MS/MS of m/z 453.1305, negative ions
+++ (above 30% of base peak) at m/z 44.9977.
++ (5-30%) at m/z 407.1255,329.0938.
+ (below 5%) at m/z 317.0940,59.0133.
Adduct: [M+HCOO]-
Neutral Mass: 408.1340
Formula: C21H25ClO6
Rdbe: 9
Smiles: c1cc(Cc2cc(C3OC(CO)C(O)C(O)C3O)ccc2Cl)ccc1OCC
Name: Dapagliflozin
Instrument: Orbitrap ID-X
Collision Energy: NCE 20
